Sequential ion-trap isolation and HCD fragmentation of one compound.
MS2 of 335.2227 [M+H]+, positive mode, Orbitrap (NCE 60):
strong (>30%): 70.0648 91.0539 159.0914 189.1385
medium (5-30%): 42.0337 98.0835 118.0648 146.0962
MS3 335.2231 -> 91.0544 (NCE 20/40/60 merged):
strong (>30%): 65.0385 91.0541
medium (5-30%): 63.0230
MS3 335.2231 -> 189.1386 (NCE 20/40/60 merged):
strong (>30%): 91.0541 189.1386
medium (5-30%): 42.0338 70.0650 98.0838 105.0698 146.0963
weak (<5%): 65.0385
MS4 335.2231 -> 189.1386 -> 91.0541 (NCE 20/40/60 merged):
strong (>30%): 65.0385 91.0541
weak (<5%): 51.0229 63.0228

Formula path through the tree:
C21H27N4+ -(C14H20N4)-> C7H7+
C21H27N4+ -(C9H10N2)-> C12H17N2+ -(C5H10N2)-> C7H7+
Elemental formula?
C21H26N4
Molecular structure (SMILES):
C1CN(Cc2nc3ccccc3n2CC)CCN1Cc1ccccc1
